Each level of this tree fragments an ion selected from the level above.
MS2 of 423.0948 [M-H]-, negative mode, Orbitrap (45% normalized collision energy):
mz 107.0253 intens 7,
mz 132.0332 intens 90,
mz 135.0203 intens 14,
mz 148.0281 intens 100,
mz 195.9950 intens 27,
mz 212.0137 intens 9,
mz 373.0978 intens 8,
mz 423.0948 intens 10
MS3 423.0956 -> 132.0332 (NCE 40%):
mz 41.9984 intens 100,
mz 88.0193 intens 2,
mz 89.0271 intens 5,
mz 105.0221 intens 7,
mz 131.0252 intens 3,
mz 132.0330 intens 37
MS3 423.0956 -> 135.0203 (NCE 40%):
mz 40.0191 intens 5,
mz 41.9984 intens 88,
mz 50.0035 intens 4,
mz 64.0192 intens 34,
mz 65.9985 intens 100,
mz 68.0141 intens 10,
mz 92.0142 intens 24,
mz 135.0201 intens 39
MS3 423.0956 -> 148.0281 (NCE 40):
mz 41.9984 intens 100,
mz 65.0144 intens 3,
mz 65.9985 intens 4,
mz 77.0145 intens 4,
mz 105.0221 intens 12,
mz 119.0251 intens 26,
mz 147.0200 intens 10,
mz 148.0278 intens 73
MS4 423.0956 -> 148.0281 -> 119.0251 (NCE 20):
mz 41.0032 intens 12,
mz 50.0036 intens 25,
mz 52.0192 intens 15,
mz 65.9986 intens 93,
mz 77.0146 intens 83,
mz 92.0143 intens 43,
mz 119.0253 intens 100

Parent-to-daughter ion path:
C18H17F2N4O4S- -(C11H13F2N2O3S)-> C7H4N2O-
- Formula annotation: C18H18F2N4O4S
- Predicted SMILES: O=c1[nH]c2ccc(S(=O)(=O)N3CCN(c4ccccc4OC(F)F)CC3)cc2[nH]1
